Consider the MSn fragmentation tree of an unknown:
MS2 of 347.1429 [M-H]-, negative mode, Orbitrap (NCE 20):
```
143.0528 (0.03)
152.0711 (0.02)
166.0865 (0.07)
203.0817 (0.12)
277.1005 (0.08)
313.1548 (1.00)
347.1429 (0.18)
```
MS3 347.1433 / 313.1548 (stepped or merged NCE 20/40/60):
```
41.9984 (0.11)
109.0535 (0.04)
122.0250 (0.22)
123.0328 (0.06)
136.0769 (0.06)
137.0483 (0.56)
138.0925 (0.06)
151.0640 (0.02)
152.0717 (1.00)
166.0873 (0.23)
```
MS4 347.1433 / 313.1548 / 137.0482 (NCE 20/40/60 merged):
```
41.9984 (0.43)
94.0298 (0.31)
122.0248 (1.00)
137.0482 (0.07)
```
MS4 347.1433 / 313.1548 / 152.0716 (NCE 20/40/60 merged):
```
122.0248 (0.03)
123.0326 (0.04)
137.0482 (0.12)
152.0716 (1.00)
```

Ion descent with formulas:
C18H23N2O3S-, minus H2S gives C18H21N2O3-, minus C11H14NO gives C7H7NO2-
C18H23N2O3S-, minus H2S gives C18H21N2O3-, minus C10H11NO gives C8H10NO2-
- Elemental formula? C18H24N2O3S
- SMILES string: O=C(CN1C(=O)C(CC)SC(CC)C1=O)Nc1cccc(C)c1C
